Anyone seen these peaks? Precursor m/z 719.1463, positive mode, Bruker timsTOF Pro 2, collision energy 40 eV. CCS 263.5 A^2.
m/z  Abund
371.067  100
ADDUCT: [2M+Na]+
FORMULA: C14H10F2N6O3
